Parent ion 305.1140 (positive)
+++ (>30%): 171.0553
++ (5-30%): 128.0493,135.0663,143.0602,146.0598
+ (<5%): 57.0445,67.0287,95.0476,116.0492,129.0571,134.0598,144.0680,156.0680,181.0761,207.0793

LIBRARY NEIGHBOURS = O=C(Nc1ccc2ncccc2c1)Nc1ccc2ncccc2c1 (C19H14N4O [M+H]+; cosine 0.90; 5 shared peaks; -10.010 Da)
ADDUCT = [M+H]+
NEUTRAL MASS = 304.1073
FORMULA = C16H12N6O
PRECURSOR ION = C16H13N6O+
FRAGMENTS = 171.0553 C10H7N2O+, 143.0602 C9H7N2+, 135.0663 C6H7N4+, 128.0493 C9H6N+
SMILES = Cc1nnc2ccc(C(=O)Nc3cccc4ncccc34)nn12
INSTRUMENT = Orbitrap ID-X
COLLISION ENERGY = NCE 60
